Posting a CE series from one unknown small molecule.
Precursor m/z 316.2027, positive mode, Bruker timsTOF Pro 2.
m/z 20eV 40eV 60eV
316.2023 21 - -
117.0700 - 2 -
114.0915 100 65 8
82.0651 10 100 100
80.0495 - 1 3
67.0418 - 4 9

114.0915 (C6H12NO+) dominates at low energy and 82.0651 (C5H8N+) at high energy.
ADDUCT: [M+H]+
FRAGMENTS: 114.0915 C6H12NO+; 82.0651 C5H8N+
FORMULA: C18H25N3O2
SMILES: CCCN(Cc1ccc(C#N)cc1)C(=O)C1CC(OC)CN1C
